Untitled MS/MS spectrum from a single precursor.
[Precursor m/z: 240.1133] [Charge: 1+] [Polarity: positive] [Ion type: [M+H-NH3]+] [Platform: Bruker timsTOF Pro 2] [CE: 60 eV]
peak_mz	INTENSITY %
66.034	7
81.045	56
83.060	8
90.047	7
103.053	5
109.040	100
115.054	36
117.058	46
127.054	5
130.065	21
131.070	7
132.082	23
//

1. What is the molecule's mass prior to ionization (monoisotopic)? 256.1324
2. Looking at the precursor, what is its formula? C14H14N3O+
3. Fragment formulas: 117.058 C8H7N+; 109.040 C5H5N2O+; 81.045 C4H5N2+
4. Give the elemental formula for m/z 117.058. C8H7N+
5. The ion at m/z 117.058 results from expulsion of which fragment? C6H7N2O
6. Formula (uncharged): C14H16N4O
7. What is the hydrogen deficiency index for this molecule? 9
8. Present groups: amide; primary amine; benzene ring; imidazole
9. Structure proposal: Cc1nc(C(=O)NC2Cc3ccccc3C2N)c[nH]1
